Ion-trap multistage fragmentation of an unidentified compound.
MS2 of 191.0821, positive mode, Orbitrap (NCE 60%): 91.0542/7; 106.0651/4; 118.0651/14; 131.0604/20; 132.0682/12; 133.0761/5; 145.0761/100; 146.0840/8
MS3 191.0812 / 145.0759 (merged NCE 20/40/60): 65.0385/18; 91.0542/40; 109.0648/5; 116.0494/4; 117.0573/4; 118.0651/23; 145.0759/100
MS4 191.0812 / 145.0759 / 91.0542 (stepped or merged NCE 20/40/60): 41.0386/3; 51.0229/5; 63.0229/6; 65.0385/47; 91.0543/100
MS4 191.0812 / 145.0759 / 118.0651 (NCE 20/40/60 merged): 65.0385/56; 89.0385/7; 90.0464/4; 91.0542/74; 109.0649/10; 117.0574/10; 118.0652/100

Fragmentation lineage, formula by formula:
C10H11N2O2+, minus CH2O2 gives C9H9N2+, minus C2H2N2 gives C7H7+
C10H11N2O2+, minus CH2O2 gives C9H9N2+, minus CHN gives C8H8N+
Adduct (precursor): [M+H]+
Best-fit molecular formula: C10H10N2O2
Proposed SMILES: Cc1ccc2ncn(CC(=O)O)c2c1
